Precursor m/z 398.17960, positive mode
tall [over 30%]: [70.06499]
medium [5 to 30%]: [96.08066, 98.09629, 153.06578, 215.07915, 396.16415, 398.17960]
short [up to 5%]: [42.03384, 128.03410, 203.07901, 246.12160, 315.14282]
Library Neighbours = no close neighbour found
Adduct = [M+H]+
Formula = C18H22F3N5O2
Fragments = 215.07915 C10H10F3N2+; 153.06578 C7H9N2O2+; 98.09629 C6H12N+; 96.08066 C6H10N+; 70.06499 C4H8N+
Smiles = n1cc(C)oc1C(=O)N1CCn2c(C(F)(F)F)nc(C3CCN(C)CC3)c2C1
Instrument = Orbitrap ID-X
Collision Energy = 45% (normalized)
